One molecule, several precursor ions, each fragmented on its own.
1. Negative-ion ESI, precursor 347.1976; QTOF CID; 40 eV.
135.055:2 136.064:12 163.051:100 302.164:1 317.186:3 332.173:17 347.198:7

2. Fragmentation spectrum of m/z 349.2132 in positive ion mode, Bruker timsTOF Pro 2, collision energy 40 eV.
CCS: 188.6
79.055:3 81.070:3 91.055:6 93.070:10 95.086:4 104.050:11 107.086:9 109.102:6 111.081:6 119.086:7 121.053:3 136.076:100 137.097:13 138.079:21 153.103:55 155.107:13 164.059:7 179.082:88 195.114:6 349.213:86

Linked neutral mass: 348.2049 from 347.1976 as [M-H]-; 348.2059 from 349.2132 as [M+H]+
- Empirical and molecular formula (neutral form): C19H28N2O4
- Peak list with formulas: from the [M+H]+ precursor, 179.082 C9H11N2O2+; 153.103 C8H13N2O+; 138.079 C7H10N2O+; 137.097 C9H13O+; 136.076 C8H10NO+
- Putative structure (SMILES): CCc1nc(OC)ccc1NC(=O)CC1CCC2(CCOCC2)CO1
